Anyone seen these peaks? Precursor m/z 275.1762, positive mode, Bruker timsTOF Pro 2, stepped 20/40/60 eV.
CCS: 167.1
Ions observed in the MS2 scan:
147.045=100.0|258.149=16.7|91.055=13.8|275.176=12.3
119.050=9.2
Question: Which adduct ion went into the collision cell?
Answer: [M+H]+
Question: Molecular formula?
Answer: C16H22N2O2
Question: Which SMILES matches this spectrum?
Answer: CC(N)C1CCCN(C(=O)c2ccc3c(c2)CCO3)C1
